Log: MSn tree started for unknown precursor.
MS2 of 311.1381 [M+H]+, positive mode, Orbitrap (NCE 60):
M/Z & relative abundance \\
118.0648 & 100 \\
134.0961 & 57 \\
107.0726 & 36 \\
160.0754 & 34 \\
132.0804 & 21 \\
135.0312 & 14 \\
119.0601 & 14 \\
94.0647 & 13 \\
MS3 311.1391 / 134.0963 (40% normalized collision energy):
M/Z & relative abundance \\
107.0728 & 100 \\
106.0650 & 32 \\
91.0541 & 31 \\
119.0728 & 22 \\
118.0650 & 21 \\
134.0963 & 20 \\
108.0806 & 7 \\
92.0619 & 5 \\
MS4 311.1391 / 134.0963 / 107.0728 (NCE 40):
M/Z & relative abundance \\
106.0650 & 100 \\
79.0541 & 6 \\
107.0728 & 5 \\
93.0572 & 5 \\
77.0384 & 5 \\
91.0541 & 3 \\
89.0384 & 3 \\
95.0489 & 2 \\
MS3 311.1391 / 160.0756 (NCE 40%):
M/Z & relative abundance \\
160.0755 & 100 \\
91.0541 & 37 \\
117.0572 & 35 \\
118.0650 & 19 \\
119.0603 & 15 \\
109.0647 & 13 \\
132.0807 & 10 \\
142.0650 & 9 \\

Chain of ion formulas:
C18H19N2O3+, minus C9H7NO3 gives C9H12N+, minus C2H3 gives C7H9N+
C18H19N2O3+, minus C8H9NO2 gives C10H10NO+
Top-ranked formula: C18H18N2O3. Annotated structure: COc1ccccc1N1C(=O)CC(Nc2ccc(C)cc2)C1=O.
